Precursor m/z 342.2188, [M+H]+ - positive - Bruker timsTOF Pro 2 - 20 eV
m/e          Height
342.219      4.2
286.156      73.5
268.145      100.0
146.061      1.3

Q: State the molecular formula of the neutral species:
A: C20H27N3O2
Q: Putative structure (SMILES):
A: CN(Cc1ccncc1)C(=O)NCc1cccc(COC(C)(C)C)c1
